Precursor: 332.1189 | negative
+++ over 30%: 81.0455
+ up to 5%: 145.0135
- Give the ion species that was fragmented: [M-H]-
- neutral_monoisotopic_mass: 333.1259
- Elemental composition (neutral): C15H19N5O2S
- Peak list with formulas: 81.0455 C4H5N2-
- Substructure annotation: aniline nitrogen; sulfonamide; benzene ring; imidazole; pyrazole
- Proposed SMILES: c12ccc(NS(=O)(=O)c3cnn(C)c3)cc1nc(C(C)(C)C)[nH]2
- MS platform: Bruker timsTOF Pro 2
- Collision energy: 60 eV
- CCS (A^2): 184.7
